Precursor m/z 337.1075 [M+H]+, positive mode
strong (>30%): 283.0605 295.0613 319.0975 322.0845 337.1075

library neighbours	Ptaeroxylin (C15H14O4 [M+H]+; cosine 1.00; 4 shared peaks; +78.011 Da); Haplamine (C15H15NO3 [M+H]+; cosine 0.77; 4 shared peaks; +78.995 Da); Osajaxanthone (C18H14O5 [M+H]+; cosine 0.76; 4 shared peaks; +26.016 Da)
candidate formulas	C11H18F2N6S2 (-0.1 ppm), C20H16O5 (+1.3 ppm), C8H16F4N6O2S (+3.2 ppm), C10H23ClFN2O5P (-4.4 ppm); 44 CHNOPSFCl formulas within 5 ppm
formula	C20H16O5
precursor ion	C20H17O5+
rdbe	13
class	Flavonoids / Pyranoflavonoids
np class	Shikimates and Phenylpropanoids > Flavonoids > Flavones
smiles	CC1(C)C=Cc2c(cc3oc(-c4ccc(O)cc4)cc(=O)c3c2O)O1
name	Carpachromene
instrument	Orbitrap ID-X
collision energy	45% (normalized)
